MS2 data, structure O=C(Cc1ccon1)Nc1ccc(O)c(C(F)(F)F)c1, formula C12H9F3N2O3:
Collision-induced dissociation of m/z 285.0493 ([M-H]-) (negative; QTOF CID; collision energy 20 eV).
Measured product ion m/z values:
medium (5-30%): [265.043 [C12H7F2N2O3-], 257.054 [C11H8F3N2O2-], 245.037 [C12H6FN2O3-], 222.037, 217.043, 202.017, 196.022 [C9H4F2NO2-]]
strong (above 30% of base peak): [285.050 [C12H8F3N2O3-]]
CCS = 157.0
